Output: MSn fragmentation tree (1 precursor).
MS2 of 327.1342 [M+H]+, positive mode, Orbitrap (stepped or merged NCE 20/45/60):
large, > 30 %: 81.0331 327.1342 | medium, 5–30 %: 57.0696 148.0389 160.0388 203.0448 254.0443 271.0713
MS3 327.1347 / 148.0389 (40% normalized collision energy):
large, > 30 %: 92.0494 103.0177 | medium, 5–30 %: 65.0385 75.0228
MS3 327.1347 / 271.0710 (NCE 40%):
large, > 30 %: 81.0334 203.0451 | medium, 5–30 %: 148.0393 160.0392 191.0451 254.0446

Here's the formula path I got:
C18H19N2O4+, minus C10H13NO2 gives C8H6NO2+
C18H19N2O4+, minus C4H8 gives C14H11N2O4+
Deduce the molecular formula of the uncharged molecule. C18H18N2O4
Resolved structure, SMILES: CC(C)CNC(=O)c1ccc2c(c1)C(=O)N(Cc1ccco1)C2=O
